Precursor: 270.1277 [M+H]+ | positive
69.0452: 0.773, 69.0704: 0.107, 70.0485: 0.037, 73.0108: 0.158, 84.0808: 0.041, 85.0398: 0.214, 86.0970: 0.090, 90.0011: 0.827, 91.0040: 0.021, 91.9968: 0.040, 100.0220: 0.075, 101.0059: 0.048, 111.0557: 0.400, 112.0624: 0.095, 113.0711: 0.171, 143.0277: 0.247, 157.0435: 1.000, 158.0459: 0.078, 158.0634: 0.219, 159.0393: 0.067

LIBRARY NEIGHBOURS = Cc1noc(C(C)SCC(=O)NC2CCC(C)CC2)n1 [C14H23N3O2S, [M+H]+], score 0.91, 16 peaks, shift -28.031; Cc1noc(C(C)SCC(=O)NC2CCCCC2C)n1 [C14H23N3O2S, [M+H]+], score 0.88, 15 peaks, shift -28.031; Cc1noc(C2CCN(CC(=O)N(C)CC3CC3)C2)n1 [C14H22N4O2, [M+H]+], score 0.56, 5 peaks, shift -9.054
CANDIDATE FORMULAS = C12H19N3O2S (+2.3 ppm), C10H21FNO4P (+4.5 ppm), C11H24ClNO2S (-4.5 ppm); 18 CHNOPSFCl formulas within 10 ppm
FORMULA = C12H19N3O2S
PRECURSOR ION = C12H20N3O2S+
FRAGMENTS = 158.0634 C7H12NOS+, 157.0435 C6H9N2OS+, 143.0277 C5H7N2OS+, 113.0711 C5H9N2O+, 111.0557 C5H7N2O+, 90.0011 C2H4NOS+, 85.0398 C3H5N2O+, 69.0452 C3H5N2+
RDBE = 5
SMILES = C1CCC(NC(=O)CSC(C)c2nc(C)no2)C1
INSTRUMENT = Bruker timsTOF Pro 2
COLLISION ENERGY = 40 eV
CCS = 163.5
